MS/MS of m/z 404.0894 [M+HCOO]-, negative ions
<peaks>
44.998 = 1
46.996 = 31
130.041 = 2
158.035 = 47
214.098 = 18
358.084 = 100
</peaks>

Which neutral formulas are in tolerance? C13H19ClN5O3P (-0.6 ppm), C15H16F3N3O2S (-0.9 ppm), C17H14FN3O5 (-1.5 ppm), C20H13N3O4 (+1.6 ppm), C10H11F6N7O (-4.8 ppm); 56 CHNOPSFCl formulas within 5 ppm
Predicted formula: C15H16F3N3O2S
Product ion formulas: 358.084 C15H15F3N3O2S-, 214.098 C12H12N3O-, 158.035 C8H4N3O-, 46.996 CH3S-
Structure, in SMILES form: CSCC(C)(C)C(=O)Nc1ccc(-c2noc(C(F)(F)F)n2)cc1
MS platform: Orbitrap ID-X
Collision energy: stepped or merged NCE 15/20/60
